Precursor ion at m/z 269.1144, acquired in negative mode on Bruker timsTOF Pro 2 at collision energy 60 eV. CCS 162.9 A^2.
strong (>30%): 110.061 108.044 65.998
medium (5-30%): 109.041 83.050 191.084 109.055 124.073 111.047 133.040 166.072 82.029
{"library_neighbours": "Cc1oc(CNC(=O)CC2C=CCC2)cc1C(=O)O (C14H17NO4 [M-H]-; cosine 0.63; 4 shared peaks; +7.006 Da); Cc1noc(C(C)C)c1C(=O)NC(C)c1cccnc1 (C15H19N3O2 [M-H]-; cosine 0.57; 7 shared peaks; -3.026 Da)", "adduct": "[M-H]-", "neutral_mass": "270.1216", "formula": "C12H18N2O5", "rdbe": "5", "groups": "carboxylic acid; amide; alcohol", "smiles": "OC(C)(CNC(=O)c1c(C)noc1C(C)C)C(=O)O"}
